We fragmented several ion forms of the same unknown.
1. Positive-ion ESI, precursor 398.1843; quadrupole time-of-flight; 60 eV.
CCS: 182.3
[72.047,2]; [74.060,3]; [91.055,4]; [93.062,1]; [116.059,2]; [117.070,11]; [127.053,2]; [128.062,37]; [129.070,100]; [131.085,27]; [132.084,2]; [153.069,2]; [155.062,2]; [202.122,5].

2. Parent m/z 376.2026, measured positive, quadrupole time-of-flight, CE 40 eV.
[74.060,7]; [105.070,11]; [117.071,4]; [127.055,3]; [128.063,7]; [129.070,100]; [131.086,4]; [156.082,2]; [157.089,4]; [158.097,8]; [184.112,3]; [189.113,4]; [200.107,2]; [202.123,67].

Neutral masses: 375.1951 from 398.1843 as [M+Na]+; 375.1953 from 376.2026 as [M+H]+.
formula	C23H25N3O2
fragments	from the [M+Na]+ precursor, 202.122 C13H16NO+, 131.085 C10H11+, 129.070 C10H9+, 128.062 C10H8+, 117.070 C9H9+
name	4'-({3-[(2-methylphenyl)methyl]-1,2,4-oxadiazol-5-yl}methyl)-2,3-dihydrospiro[indene-1,2'-morpholine]
smiles	Cc1ccccc1Cc1noc(CN2CCOC3(CCc4ccccc43)C2)n1
